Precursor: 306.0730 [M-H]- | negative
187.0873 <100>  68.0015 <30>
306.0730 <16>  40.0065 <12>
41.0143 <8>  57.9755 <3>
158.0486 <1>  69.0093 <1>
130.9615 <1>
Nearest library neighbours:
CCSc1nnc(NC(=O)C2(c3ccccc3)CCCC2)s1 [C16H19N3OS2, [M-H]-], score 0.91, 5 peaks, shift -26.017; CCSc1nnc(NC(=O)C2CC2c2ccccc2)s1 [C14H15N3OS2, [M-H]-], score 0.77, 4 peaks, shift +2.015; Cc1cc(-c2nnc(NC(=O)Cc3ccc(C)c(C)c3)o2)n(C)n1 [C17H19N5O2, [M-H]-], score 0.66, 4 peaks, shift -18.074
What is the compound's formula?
C14H17N3OS2
Structure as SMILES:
CCSc1nnc(NC(=O)C(CC)c2ccccc2)s1
Instrument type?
Orbitrap ID-X, MSn scans merged into one pseudo-MS2
Collision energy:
merged NCE 20/30/40/60
